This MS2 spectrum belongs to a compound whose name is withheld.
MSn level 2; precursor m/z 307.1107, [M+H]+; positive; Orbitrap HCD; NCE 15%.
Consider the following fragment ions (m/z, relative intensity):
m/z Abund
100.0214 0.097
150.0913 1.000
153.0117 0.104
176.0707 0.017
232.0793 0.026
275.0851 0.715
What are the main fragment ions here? 275.0851 C14H15N2O2S+; 153.0117 C6H5N2OS+; 150.0913 C9H12NO+; 100.0214 C4H6NS+
Which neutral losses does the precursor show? CH4O (methanol) to 275.0851
Composition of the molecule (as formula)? C15H18N2O3S
Which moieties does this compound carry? methoxy, urea, benzene ring, thiophene
Which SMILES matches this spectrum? COc1cccc(C(CNC(=O)Nc2cccs2)OC)c1
